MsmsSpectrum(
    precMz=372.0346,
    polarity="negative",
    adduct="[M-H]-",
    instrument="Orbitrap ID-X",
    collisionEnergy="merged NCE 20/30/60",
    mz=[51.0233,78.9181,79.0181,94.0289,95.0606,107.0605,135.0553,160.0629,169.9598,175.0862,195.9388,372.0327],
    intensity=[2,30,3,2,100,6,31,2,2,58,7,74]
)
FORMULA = C17H16BrN3O2
SMILES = n1(Cc2ccc(C(=O)Nc3cccc(Br)c3)o2)nc(C)cc1C
